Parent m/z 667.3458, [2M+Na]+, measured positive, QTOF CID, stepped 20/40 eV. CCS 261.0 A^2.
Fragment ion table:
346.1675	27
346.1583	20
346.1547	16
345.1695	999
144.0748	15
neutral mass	322.1794
formula	C19H22N4O
fragments	345.1695 C19H22N4NaO+
